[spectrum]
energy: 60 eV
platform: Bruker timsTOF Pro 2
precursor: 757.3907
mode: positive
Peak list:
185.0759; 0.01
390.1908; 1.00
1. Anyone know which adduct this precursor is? [2M+Na]+
2. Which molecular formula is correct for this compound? C20H25N5O2
